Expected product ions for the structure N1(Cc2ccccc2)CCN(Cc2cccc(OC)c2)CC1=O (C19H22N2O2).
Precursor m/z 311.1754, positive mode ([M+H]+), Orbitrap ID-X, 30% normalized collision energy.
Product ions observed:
91.0539	85
121.0644	999
134.0960	45
148.1117	40
150.0913	21
161.1071	22
164.1065	29
178.1224	125
189.1021	30
211.1116	44
283.1808	94
